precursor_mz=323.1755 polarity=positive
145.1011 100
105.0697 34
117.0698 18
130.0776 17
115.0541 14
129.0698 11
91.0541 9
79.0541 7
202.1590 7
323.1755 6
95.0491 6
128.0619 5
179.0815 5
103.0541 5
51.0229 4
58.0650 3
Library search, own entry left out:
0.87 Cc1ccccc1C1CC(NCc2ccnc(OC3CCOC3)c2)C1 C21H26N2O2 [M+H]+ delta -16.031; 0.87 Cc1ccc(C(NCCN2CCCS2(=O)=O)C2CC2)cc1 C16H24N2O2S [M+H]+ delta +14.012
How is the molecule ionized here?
[M+H]+
Formula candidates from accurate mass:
C20H22N2O2 (+0.3 ppm), C12H23F5N2O2 (+0.8 ppm), C10H20F2N8O2 (+1.5 ppm), C13H22N8S (-1.8 ppm); 14 CHNOPSFCl formulas within 5 ppm
Q: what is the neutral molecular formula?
C20H22N2O2
Peaks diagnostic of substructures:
91.0541 = benzyl/tropylium
Write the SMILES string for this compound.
Cc1ccccc1C1CC(N(C(=O)c2ncccc2O)C2CC2)C1
Instrument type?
Orbitrap ID-X, MSn scans merged into one pseudo-MS2
CE:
NCE 20/30/40/60 merged
